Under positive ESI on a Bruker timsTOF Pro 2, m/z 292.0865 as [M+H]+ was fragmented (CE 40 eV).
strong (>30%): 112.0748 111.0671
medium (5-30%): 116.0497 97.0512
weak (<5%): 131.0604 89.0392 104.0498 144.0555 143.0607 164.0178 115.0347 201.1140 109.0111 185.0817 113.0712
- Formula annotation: C12H13N5O2S
- Any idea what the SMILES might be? CCc1n[nH]c(NS(=O)(=O)c2cccc(CC#N)c2)n1
- Annotated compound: 3-(cyanomethyl)-N-(3-ethyl-1H-1,2,4-triazol-5-yl)benzene-1-sulfonamide
